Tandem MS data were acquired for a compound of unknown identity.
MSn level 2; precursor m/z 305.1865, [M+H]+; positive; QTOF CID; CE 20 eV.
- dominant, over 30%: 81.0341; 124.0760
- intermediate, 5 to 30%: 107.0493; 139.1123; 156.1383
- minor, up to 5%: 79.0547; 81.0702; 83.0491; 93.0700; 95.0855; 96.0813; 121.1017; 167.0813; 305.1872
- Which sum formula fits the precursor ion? C17H25N2O3+
- Assign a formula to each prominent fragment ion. 156.1383 C9H18NO+, 139.1123 C9H15O+, 124.0760 C7H10NO+, 107.0493 C7H7O+, 81.0341 C5H5O+
- What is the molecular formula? C17H24N2O3
- DBE: 7
- Please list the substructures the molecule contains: urea, furan
- Predicted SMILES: O=C(NC1CC1c1ccco1)NC1CCOCC12CCCC2
